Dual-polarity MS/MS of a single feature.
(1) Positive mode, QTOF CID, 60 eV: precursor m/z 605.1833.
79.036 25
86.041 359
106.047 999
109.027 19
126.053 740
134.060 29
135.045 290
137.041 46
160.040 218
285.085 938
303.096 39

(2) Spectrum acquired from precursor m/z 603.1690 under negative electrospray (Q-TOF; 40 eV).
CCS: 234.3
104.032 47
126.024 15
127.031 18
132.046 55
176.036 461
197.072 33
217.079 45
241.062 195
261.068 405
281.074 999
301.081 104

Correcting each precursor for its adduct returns 302.0880 from 605.1833 as [2M+H]+, 302.0881 from 603.1690 as [2M-H]-.
Formula: C13H13F3N2O3
Fragments: from the [2M+H]+ precursor, 303.096 C13H14F3N2O3+; 126.053 C4H7F3N+; 106.047 C4H6F2N+; 86.041 C4H5FN+
Name: rac-3-[({[(1R,2R)-2-(trifluoromethyl)cyclopropyl]carbamoyl}amino)methyl]benzoic acid
Smiles: C1C(NC(=O)NCc2cccc(C(=O)O)c2)C1C(F)(F)F
